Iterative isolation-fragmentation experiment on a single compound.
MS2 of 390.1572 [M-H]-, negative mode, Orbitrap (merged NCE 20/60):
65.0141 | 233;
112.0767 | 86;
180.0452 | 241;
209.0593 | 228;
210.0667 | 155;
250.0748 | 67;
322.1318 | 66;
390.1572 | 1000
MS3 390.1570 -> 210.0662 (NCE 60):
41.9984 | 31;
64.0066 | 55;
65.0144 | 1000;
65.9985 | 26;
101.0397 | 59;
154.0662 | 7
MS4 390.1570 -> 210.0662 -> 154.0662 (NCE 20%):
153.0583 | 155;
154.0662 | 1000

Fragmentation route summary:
C21H20N5O3- -(C9H12N2O2)-> C12H8N3O- -(CN2O)-> C11H8N-
1. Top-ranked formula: C21H21N5O3
2. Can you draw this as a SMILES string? O=C(c1cc2nc(-c3ccccc3)cc(=O)n2[nH]1)N1CCN(C(=O)C2CC2)CC1
